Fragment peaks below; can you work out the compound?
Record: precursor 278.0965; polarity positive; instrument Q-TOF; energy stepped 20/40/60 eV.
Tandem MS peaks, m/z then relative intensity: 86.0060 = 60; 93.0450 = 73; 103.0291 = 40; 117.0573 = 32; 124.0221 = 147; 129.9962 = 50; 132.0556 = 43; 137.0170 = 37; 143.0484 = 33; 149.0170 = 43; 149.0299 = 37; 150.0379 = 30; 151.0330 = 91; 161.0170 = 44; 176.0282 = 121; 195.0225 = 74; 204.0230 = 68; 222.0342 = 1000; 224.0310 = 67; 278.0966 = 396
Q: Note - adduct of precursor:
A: [M+H]+
Q: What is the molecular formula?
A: C13H15N3O2S
Q: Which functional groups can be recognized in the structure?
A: carboxylic acid; pyrazole; thiazole
Q: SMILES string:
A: c1c(C=Cc2ncc(C(=O)O)s2)cnn1C(C)(C)C
